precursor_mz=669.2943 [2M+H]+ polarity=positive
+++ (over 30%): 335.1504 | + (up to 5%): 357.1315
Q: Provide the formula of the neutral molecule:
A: C19H18N4O2
Q: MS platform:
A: Bruker timsTOF Pro 2
Q: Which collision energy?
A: 20 eV
Q: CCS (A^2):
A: 245.0
